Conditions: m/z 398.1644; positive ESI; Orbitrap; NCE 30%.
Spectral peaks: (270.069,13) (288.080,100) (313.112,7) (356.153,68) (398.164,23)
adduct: [M+H]+
formula: C20H23N5O2S
precursor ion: C20H24N5O2S+
neutral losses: C2H2O (ketene) to 356.153
smiles: CC(=O)N1CCN(C(=O)c2cc(C(C)C)n(-c3nc4ccccc4s3)n2)CC1
